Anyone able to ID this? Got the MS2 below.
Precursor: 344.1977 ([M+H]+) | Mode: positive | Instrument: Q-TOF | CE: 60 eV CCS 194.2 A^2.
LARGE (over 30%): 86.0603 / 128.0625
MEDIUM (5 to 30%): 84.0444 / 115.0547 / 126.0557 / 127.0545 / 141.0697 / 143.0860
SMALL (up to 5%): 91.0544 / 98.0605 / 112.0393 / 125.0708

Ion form [M+H]+; neutral M computed as 344.1977 - 1.0073 = 343.1904.
Candidate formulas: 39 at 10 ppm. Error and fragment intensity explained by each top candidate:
C19H25N3O3 +2.4 ppm, 100%
C17H22FN7 -4.8 ppm, 92%
C13H26N7O2P +5.4 ppm, 90%
C24H25NO -9.3 ppm, 92%
Peak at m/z 126.0557: consistent with C6H8NO2+ from C19H25N3O3, impossible for C17H22FN7.
Given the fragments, C19H25N3O3 is the most plausible formula (+2.4 ppm; RDBE 9).
Taking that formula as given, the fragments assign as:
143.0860 C11H11+, loss of C8H15N3O3
141.0697 C11H9+, loss of C8H17N3O3
128.0625 C10H8+, loss of C9H18N3O3
127.0545 C10H7+, loss of C9H19N3O3
126.0557 C6H8NO2+, loss of C13H18N2O
115.0547 C9H7+, loss of C10H19N3O3
98.0605 C5H8NO+, loss of C14H18N2O2
86.0603 C4H8NO+, loss of C15H18N2O2
84.0444 C4H6NO+, loss of C15H20N2O2
For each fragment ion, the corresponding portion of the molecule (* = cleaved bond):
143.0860 *CC=C(CC*)c1ccccc1
141.0697 *CC=C(CC*)c1ccccc1
126.0557 *CCNC(=O)CCC(*)=O
98.0605 *CCNC(=O)CC*
Best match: N-(2-acetamidoethyl)-4-oxo-4-(4-phenyl-1,2,3,6-tetrahydropyridin-1-yl)butanamide (C19H25N3O3), SMILES C(=O)(CCC(=O)N1CC=C(c2ccccc2)CC1)NCCNC(C)=O
